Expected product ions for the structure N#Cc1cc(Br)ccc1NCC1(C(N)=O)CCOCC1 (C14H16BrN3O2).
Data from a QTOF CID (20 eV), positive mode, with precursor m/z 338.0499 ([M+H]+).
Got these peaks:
**Big peaks (>30%)** 208.9716, 321.0239
**Mid-size peaks (5-30%)** 85.0644, 113.0600, 130.0872, 338.0497
**Small peaks (<5%)** 81.0696, 97.0650, 293.0274
Ion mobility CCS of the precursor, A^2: 168.6
